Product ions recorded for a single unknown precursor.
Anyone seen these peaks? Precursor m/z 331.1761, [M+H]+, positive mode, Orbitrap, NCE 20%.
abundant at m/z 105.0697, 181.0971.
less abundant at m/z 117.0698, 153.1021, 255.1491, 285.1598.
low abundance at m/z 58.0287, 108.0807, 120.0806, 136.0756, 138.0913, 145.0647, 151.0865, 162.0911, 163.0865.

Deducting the [M+H]+ adduct from the precursor gives 331.1761 - 1.0073 = 330.1688 Da.
5 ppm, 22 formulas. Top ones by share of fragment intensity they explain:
C17H22N4O3 -1.1 ppm, 100%
C12H23ClN8O +1.5 ppm, 92%
C11H23N8O2P +2.0 ppm, 93%
C10H19FN10O2 +3.6 ppm, 93%
Given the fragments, C17H22N4O3 is the most plausible formula (-1.1 ppm; RDBE 9).
Major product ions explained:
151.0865 C8H11N2O+, loss of C9H12N2O2
105.0697 C8H9+, loss of C9H14N4O3
Annotated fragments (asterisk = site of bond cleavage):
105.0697 *C(C)c1ccccc1
Formula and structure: C17H22N4O3; CC(NC(=O)Cn1cc(C2(O)CCOCC2)nn1)c1ccccc1
